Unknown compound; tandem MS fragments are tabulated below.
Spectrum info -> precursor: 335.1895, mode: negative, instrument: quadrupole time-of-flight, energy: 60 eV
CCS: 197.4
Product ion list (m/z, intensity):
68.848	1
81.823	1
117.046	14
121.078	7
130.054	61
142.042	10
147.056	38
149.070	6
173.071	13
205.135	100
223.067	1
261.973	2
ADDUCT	[M-H]-
FORMULA	C20H24N4O
GROUPS	amide; aniline nitrogen; benzene ring; pyrazole
SMILES	Cc1ccc(NCc2cccc3cn[nH]c23)cc1NC(=O)C(C)(C)C
